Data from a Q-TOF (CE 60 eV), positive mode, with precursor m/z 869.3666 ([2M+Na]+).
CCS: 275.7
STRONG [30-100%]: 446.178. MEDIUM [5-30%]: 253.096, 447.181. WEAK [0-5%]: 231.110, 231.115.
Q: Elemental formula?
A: C20H24F3N5O2
Q: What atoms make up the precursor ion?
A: C40H48F6N10NaO4+
Q: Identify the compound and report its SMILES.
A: CN(Cc1cn(C)nc1C(F)(F)F)C(=O)NC1CCCN(C(=O)c2ccccc2)C1
